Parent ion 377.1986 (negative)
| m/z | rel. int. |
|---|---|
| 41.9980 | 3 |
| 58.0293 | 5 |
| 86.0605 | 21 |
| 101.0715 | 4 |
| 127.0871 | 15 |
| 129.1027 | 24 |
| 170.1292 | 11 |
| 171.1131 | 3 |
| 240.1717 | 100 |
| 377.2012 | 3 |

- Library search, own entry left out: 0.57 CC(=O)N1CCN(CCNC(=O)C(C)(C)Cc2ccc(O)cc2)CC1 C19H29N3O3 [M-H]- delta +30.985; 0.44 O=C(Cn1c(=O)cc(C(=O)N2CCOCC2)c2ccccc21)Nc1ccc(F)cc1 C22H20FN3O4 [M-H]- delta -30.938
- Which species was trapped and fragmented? [M-H]-
- exact_mass_neutral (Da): 378.2067
- What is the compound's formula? C19H27FN4O3
- Which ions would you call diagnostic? 41.9980 = cyanate
- Annotation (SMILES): CC(C)C(=O)NCCNC(=O)C1CCCN(C(=O)Nc2ccccc2F)C1
- Instrument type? Orbitrap ID-X
- Energy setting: stepped or merged NCE 20/30/60
